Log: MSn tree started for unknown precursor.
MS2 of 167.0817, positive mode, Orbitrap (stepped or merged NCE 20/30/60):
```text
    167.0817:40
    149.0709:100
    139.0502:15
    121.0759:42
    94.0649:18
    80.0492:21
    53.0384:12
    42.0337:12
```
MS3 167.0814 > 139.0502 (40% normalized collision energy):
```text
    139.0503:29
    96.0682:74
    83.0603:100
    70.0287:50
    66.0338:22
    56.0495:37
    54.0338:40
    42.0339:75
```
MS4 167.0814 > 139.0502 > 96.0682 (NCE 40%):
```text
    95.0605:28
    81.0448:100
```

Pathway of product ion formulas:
C8H11N2O2+ -(C2H4)-> C6H7N2O2+
What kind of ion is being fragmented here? [M+H]+
Assigned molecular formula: C8H10N2O2
Annotation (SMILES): Cn1cc(C(=O)O)c(C2CC2)n1
So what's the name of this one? 3-cyclopropyl-1-methyl-1H-pyrazole-4-carboxylic acid
